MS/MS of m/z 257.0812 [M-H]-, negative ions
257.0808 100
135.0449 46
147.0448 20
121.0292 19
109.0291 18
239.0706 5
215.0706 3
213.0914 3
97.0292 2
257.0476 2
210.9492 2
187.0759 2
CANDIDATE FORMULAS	C10H15ClN4O2 (+0.5 ppm), C9H15N4O3P (+1.2 ppm), C15H14O4 (-2.8 ppm); 13 CHNOPSFCl formulas within 5 ppm
FORMULA	C15H14O4
FRAGMENTS	147.0448 C9H7O2-, 135.0449 C8H7O2-, 121.0292 C7H5O2-
SMILES	C1c2ccc(O)cc2OCC1c1ccc(O)cc1O
NAME	Demethylvestitol, (R)-
REPORTED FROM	Vigna mungo, Vigna angularis, Phaseolus vulgaris and others
INSTRUMENT	Orbitrap ID-X
COLLISION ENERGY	20% (normalized)
